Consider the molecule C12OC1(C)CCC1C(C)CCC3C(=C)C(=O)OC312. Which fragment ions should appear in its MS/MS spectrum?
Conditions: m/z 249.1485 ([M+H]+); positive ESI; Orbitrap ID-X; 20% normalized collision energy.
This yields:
1) 131.0856 [40] <C10H11+>
2) 143.0857 [32] <C11H11+>
3) 145.1014 [41] <C11H13+>
4) 161.0970 [17] <C11H13O+>
5) 185.1328 [98] <C14H17+>
6) 189.0914 [100] <C12H13O2+>
7) 195.1172 [32] <C15H15+>
8) 203.1438 [27] <C14H19O+>
9) 213.1279 [18] <C15H17O+>
10) 231.1389 [68] <C15H19O2+>
